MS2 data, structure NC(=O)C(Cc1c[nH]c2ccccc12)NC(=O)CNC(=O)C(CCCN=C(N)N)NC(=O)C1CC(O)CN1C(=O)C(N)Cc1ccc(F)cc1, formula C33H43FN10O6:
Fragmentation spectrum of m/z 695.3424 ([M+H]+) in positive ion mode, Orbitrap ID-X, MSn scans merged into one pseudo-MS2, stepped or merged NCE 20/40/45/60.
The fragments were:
strong (>30%): 70.0650 86.0599
medium (5-30%): 68.0493 113.0709 115.0865 138.0713 159.0918 253.1301
